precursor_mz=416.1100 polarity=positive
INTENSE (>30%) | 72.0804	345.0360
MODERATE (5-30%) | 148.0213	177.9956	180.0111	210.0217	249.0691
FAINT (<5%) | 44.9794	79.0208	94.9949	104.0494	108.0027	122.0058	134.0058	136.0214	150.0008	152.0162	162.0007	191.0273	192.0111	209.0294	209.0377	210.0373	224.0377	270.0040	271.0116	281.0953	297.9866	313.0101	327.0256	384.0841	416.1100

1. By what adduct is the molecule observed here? [M+H]+
2. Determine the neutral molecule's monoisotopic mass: 415.1024
3. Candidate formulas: C20H18F5NOS (-0.5 ppm), C19H21Cl2F2N3O (-0.6 ppm), C20H21N3O3S2 (+0.7 ppm), C13H19ClN9O3P (-2.4 ppm), C14H22N7O2PS2 (+3.2 ppm); 104 CHNOPSFCl formulas within 5 ppm
4. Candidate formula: C20H21N3O3S2
5. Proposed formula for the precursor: C20H22N3O3S2+
6. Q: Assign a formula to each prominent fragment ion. 345.0360 C16H13N2O3S2+, 180.0111 C8H6NO2S+, 177.9956 C8H4NO2S+, 148.0213 C8H6NS+, 72.0804 C4H10N+
7. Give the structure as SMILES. COC(=O)c1c(NC(=O)c2nc3ccccc3s2)sc2c1CCN(C(C)C)C2
8. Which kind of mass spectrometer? Orbitrap ID-X, MSn scans merged into one pseudo-MS2
9. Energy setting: merged NCE 20/30/40/60
